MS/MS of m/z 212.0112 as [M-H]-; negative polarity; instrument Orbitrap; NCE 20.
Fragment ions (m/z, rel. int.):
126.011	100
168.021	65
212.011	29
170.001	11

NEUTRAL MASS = 213.0193
CANDIDATE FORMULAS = C7H4FN3O4 (-0.5 ppm), C5H6F3N3OS (+0.5 ppm), C8H8NO4P (-2.9 ppm), C9H8ClNO3 (-3.7 ppm); 7 CHNOPSFCl formulas within 5 ppm
FORMULA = C9H8ClNO3
FRAGMENTS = 170.001 C7H5ClNO2-, 168.021 C8H7ClNO-, 126.011 C6H5ClN-
GROUPS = carboxylic acid, amide, benzene ring, aryl chloride
SMILES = CC(=O)Nc1cc(Cl)ccc1C(=O)O
NAME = 2-acetamido-4-chlorobenzoic acid
